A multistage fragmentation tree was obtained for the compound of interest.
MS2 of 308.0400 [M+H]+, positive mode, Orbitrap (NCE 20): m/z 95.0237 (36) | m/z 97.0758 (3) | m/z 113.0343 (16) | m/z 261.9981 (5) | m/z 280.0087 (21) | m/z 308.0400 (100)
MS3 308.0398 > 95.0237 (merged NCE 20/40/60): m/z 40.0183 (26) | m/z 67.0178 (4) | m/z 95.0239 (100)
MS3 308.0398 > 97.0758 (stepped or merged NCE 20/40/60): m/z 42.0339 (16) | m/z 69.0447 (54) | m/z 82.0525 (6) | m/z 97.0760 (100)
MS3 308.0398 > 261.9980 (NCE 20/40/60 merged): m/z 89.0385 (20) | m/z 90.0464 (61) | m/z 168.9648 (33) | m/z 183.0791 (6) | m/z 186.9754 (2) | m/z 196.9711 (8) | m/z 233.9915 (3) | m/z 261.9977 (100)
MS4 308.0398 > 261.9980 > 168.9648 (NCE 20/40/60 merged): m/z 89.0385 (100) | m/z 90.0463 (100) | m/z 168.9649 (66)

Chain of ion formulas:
C13H15BrN3O+ -(C9H12BrN)-> C4H3N2O+
C13H15BrN3O+ -(C8H6BrNO)-> C5H9N2+
C13H15BrN3O+ -(C2H6O)-> C11H9BrN3+ -(C4H3N3)-> C7H6Br+
Q: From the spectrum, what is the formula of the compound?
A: C13H14BrN3O
Q: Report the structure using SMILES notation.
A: CCn1nccc1C(=O)Nc1ccc(Br)c(C)c1
